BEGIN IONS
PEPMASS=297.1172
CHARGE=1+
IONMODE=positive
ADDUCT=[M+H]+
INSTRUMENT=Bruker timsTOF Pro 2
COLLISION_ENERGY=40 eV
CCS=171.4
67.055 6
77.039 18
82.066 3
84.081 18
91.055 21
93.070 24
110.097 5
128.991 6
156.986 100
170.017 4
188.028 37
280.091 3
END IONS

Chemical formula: C15H18ClFN2O. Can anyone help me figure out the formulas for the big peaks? 188.028 C8H8ClFNO+; 156.986 C7H3ClFO+; 93.070 C7H9+. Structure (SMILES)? CN(C(=O)c1cccc(F)c1Cl)C1CC2CCC(C1)N2.
